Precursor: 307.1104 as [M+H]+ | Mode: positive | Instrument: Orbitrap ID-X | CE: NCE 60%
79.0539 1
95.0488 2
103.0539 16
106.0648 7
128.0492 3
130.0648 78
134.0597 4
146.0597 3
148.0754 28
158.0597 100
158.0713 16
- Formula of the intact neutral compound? C15H18N2O3S
- Can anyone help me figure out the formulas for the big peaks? 158.0597 C10H8NO+; 130.0648 C9H8N+; 128.0492 C9H6N+
- So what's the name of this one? EiM08-36790
- What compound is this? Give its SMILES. CSCCC(NC(=O)c1ccc2ccn(C)c2c1)C(=O)O
